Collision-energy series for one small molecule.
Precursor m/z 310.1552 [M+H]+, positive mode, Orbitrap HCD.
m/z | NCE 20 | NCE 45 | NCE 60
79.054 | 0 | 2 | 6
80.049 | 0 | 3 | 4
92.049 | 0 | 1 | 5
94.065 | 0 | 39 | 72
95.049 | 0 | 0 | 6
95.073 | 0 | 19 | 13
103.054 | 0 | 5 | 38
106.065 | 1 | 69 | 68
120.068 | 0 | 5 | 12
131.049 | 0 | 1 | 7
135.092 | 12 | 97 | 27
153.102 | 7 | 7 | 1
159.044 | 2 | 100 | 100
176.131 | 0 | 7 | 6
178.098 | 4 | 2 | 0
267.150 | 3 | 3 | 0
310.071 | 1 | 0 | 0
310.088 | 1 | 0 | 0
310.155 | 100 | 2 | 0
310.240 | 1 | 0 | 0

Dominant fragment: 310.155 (C18H20N3O2+) at low energy, 159.044 (C10H7O2+) at high energy.
1. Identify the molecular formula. C18H19N3O2
2. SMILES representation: Cc1c(C(=O)NCc2cccc(N(C)C)n2)oc2ccccc12
